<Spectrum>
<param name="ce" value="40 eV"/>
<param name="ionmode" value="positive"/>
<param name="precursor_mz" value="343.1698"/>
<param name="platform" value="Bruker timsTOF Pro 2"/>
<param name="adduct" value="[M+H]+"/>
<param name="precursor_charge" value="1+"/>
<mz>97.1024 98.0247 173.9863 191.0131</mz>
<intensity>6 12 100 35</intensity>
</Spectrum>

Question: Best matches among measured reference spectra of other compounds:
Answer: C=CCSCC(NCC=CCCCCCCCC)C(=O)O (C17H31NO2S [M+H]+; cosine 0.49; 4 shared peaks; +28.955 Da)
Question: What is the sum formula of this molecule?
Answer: C16H26N2O4S
Question: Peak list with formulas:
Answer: 173.9863 C5H4NO4S+; 97.1024 C7H13+
Question: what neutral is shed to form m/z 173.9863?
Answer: C11H23N
Question: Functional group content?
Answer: amide, sulfonamide, furan
Question: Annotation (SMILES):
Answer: CC1CCCCC1NC(=O)c1ccc(S(=O)(=O)NC(C)(C)C)o1
Question: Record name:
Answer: 5-(tert-butylsulfamoyl)-N-(2-methylcyclohexyl)furan-2-carboxamide
